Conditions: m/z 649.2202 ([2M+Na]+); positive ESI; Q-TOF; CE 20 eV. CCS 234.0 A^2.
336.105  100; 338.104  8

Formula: C15H20FNO3S
